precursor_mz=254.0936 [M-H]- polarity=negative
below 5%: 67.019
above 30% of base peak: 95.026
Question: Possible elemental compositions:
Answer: C14H13N3O2 (+0.4 ppm), C9H14ClN7 (+3.7 ppm), C9H13F4N3O (+5.5 ppm), C7H10FN9O (+6.4 ppm); 18 CHNOPSFCl formulas within 10 ppm
Question: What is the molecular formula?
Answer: C14H13N3O2
Question: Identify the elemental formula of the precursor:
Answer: C14H12N3O2-
Question: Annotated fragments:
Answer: 95.026 C4H3N2O-
Question: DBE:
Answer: 10
Question: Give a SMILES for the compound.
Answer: O=C(NC1CCc2ccccc21)c1ccc(=O)[nH]n1
Question: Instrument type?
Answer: Bruker timsTOF Pro 2
Question: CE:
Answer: 40 eV
Question: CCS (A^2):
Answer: 167.0
